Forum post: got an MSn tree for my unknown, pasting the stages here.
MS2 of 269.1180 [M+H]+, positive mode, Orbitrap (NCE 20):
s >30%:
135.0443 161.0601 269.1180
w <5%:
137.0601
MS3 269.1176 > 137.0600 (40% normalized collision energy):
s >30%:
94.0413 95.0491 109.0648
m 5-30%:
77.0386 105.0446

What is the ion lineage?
C17H17O3+ -(C9H8O)-> C8H9O2+
formula	C17H16O3
smiles	COc1ccc(C=CC(=O)c2ccc(OC)cc2)cc1
name	4,4'-Dimethoxychalcone
